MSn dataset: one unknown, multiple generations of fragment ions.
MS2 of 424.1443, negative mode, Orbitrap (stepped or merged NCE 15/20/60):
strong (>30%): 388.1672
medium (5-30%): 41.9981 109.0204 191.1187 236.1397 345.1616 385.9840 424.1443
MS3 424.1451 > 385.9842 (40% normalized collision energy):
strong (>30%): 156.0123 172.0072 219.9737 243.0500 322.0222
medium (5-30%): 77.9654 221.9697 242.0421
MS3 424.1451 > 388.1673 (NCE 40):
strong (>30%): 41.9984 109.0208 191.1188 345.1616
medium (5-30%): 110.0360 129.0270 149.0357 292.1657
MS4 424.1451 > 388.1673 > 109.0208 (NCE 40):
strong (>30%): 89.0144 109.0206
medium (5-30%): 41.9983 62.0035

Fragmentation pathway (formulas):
C17H25ClF2N3O5- -(ClH)-> C17H24F2N3O5-
Precursor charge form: [M+Cl]-
What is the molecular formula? C17H25F2N3O5
Structure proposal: CCCC(CCC)C(=O)Nc1ccn(C2OC(CO)C(O)C2(F)F)c(=O)n1
